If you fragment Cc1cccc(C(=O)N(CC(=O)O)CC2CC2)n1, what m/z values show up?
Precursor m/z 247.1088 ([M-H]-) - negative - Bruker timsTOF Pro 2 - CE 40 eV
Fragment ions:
>30%: 92.051	144.068	172.100	173.110. 5-30%: 106.065	116.050	121.077	130.069	131.060	133.077	134.060	143.061	146.048	147.056	157.076. <5%: 175.127.
Collision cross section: 164.1
